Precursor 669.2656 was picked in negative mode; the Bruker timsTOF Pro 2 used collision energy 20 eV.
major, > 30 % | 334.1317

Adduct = [2M-H]-
Formula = C17H21NO6
